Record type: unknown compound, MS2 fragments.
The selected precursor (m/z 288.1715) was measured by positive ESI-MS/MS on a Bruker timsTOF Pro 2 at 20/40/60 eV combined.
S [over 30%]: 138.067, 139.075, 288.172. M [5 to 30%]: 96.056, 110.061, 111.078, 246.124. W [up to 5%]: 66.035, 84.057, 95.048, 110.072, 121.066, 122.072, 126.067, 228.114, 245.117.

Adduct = [M+H]+
Formula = C16H21N3O2
Smiles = Cc1ccc(C(C)C)c(OCc2nnc3n2CCOC3)c1
